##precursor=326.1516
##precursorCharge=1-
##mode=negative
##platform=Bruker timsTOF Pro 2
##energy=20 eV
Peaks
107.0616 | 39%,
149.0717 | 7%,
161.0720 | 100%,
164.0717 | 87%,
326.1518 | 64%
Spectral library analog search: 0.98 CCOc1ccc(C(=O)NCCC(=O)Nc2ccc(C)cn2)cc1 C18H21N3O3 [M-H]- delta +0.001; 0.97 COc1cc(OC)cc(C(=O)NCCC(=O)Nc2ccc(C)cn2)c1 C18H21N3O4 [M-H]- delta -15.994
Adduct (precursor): [M-H]-
Which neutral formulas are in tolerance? C18H21N3O3 (+1.8 ppm), C16H23F2N3S (+2.4 ppm), C15H25ClF3NO (+3.7 ppm), C9H26N7O2PS (-5.4 ppm); 36 CHNOPSFCl formulas within 10 ppm
Provide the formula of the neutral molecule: C18H21N3O3
Interpreted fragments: 164.0717 C9H10NO2-; 161.0720 C9H9N2O-; 107.0616 C6H7N2-
Which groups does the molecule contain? amide; methoxy; benzene ring; pyridine
Please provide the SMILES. c1(OC)cc(C(=O)NCCC(=O)Nc2ccc(C)cn2)ccc1C
Common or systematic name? 3-[(3-methoxy-4-methylphenyl)formamido]-N-(5-methylpyridin-2-yl)propanamide
